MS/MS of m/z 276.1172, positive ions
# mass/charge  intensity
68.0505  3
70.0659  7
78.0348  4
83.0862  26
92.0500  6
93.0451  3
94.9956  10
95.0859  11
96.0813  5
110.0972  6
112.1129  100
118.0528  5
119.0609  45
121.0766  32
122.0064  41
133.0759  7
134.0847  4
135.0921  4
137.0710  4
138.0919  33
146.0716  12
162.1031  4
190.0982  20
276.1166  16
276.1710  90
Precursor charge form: [M+H-CH3OH]+
Which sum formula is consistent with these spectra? C15H21N3O2S
Which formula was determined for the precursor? C14H18N3OS+
Note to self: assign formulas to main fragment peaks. 138.0919 C8H12NO+; 122.0064 C6H4NS+; 121.0766 C7H9N2+; 112.1129 C7H14N+; 83.0862 C6H11+
Any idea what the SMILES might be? COC1(C)CCCN(C(=O)NCc2ccc(C#N)s2)CC1
Instrument: Bruker timsTOF Pro 2
Which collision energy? stepped 20/40/60 eV
Collision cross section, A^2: 173.0
